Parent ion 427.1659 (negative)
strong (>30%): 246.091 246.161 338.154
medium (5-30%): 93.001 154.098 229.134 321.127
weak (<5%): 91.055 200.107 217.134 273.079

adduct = [M+HCOO]-
formula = C17H26N4O4S
smiles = CCS(=O)(=O)N1CCC(NC(=O)C(Cc2ccccc2)NC(N)=O)CC1
instrument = Bruker timsTOF Pro 2
collision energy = 40 eV
ccs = 194.6
